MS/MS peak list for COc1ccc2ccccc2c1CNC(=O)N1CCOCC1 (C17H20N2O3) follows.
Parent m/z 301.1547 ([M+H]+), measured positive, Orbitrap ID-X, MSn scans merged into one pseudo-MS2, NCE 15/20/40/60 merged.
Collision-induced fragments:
Strong (>30%) | 70.029 [C3H4NO+] 114.055 [C5H8NO2+] 115.054 [C9H7+] 141.070 [C11H9+] 143.081 [C6H11N2O2+] 171.080 [C12H11O+]
Medium (5-30%) | 42.034 [C2H4N+] 63.023 65.038 89.038 128.062 [C10H8+]
Weak (<5%) | 86.060 [C4H8NO+] 91.054 [C7H7+] 161.092 301.154 [C17H21N2O3+]
